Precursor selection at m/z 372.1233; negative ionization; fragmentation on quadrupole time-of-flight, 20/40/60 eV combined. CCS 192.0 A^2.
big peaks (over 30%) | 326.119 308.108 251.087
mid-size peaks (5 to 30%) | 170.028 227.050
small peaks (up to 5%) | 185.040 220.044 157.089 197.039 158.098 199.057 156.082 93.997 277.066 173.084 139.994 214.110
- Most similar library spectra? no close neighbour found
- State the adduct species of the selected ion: [M+HCOO]-
- Candidate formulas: C14H21N3O4S (-0.6 ppm), C12H23FNO6P (+1.2 ppm), C12H18FN7OS (-8.1 ppm), C17H23ClFNS (+8.3 ppm), C17H17N3O4 (+9.8 ppm); 50 CHNOPSFCl formulas within 10 ppm
- Which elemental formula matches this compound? C14H21N3O4S
- Output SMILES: CNC(=O)CC1CN(c2ccc(S(=O)(=O)NC)cc2)CC1O
